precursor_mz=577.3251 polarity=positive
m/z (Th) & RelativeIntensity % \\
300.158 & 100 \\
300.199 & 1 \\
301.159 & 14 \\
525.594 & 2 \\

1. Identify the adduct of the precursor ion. [2M+Na]+
2. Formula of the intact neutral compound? C16H23NO3
3. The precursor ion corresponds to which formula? C32H46N2NaO6+
4. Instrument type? Bruker timsTOF Pro 2
5. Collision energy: 20 eV
6. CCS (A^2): 244.4
